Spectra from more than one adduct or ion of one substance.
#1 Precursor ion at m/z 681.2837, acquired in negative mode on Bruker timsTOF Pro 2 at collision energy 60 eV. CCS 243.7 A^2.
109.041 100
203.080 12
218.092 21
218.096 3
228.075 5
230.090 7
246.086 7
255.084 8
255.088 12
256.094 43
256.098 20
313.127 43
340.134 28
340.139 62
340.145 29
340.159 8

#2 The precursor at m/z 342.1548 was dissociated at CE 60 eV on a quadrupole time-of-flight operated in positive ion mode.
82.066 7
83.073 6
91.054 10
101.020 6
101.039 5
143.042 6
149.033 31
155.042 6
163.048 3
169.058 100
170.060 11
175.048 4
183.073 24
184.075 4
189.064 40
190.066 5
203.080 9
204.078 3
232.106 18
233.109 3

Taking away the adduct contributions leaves 341.1455 from 681.2837 as [2M-H]-; 341.1475 from 342.1548 as [M+H]+.
What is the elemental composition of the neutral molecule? C15H18F3N5O. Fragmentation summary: from the [2M-H]- precursor, 340.139 C15H17F3N5O-, 203.080 C9H10F3N2-, 109.041 C5H5N2O-. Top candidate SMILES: FC(F)(F)c1cc(C2CCCN(Cc3nnc(C4CC4)o3)C2)n[nH]1.
